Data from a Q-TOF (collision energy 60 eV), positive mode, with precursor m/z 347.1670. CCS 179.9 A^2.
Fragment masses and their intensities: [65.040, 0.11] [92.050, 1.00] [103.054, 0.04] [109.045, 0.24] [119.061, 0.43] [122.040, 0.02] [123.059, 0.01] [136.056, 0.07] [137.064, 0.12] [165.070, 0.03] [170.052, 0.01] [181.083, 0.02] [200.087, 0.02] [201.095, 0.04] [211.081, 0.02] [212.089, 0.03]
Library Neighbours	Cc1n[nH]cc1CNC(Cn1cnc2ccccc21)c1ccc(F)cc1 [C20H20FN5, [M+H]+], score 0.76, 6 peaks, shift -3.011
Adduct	[M+H]+
Neutral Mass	346.1594
Formula	C21H19FN4
Fragments	137.064 C8H8FN+; 136.056 C8H7FN+; 119.061 C7H7N2+; 109.045 C7H6F+; 92.050 C6H6N+
Diagnostic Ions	109.045 = fluorobenzyl
Groups	secondary amine; benzene ring; pyridine; imidazole; aryl fluoride
Smiles	c1cc(C(Cn2cnc3ccccc32)NCc2ccncc2)ccc1F
